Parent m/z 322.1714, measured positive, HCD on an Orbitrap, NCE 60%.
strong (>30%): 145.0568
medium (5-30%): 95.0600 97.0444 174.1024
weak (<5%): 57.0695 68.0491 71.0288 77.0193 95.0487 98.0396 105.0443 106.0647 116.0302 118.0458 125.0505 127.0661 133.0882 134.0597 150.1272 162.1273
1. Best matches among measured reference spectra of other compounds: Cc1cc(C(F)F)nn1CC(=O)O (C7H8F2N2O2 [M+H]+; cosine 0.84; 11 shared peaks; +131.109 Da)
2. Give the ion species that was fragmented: [M+H]+
3. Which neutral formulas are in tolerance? C14H28ClN3OS (-0.1 ppm), C13H28N3O2PS (+0.4 ppm), C17H21F2N3O (-3.6 ppm), C12H27N5OS2 (-4.9 ppm); 12 CHNOPSFCl formulas within 5 ppm
4. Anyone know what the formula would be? C17H21F2N3O
5. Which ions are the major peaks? 162.1273 C11H16N+; 145.0568 C6H7F2N2+; 95.0600 C5H7N2+
6. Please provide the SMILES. CCC(C)c1ccc(NC(=O)Cn2nc(C(F)F)cc2C)cc1
7. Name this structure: N-(4-sec-butylphenyl)-2-[3-(difluoromethyl)-5-methyl-1H-pyrazol-1-yl]acetamide
